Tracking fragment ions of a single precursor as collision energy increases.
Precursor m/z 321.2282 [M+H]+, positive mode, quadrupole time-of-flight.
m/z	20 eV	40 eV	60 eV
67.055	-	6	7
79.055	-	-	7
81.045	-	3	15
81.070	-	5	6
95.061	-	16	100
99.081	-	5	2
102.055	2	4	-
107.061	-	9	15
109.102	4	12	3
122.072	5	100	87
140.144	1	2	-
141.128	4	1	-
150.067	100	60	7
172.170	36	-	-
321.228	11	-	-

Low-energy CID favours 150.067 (C7H8N3O+), whereas high-energy CID favours 95.061 (C5H7N2+).
Give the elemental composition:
C17H28N4O2
Proper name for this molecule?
3-(2,2-diethyl-3-methoxycyclobutyl)-3-methyl-1-[(2-methylpyrimidin-4-yl)methyl]urea
Predicted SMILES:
CCC1(CC)C(OC)CC1N(C)C(=O)NCc1ccnc(C)n1
